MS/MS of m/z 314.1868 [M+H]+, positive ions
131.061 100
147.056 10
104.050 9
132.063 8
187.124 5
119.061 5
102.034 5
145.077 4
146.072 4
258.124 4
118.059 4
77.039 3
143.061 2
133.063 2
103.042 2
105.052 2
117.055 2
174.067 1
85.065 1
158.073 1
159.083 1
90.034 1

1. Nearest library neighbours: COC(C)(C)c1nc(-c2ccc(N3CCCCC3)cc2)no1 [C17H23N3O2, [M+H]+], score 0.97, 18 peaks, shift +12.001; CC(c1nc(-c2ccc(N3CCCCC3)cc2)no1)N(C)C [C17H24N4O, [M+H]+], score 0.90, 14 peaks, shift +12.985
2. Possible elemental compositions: C18H23N3O2 (+1.6 ppm), C11H28FN5S2 (+8.0 ppm), C16H22F3N3 (+9.4 ppm); 26 CHNOPSFCl formulas within 10 ppm
3. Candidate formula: C18H23N3O2
4. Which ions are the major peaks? 147.056 C8H7N2O+, 131.061 C8H7N2+, 104.050 C7H6N+
5. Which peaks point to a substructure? 77.039 = phenyl
6. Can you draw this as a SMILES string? c1cc(N2CCCCC2)ccc1-c1noc(C2CCCCO2)n1
7. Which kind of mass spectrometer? Bruker timsTOF Pro 2
8. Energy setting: 60 eV
9. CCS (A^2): 187.7
